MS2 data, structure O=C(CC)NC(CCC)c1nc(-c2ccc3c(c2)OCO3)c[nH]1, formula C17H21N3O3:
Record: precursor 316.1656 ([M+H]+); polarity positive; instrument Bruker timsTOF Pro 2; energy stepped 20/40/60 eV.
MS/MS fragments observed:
- Tall: 243.114
- Medium: 104.050 132.045 147.045 189.066 201.067 202.074 316.166
- Short: 131.061 161.047 185.108 228.089
Ion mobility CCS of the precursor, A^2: 180.3
